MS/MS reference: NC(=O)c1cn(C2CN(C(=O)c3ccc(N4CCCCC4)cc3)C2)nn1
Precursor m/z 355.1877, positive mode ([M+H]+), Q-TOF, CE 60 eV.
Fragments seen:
[
(91.0548,10)
(104.0500,15) <C7H6N+>
(105.0575,12) <C7H7N+>
(118.0657,11) <C8H8N+>
(132.0818,27) <C9H10N+>
(160.1130,43) <C11H14N+>
(161.1204,19) <C11H15N+>
(188.1078,100) <C12H14NO+>
]
Ion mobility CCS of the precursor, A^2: 198.9
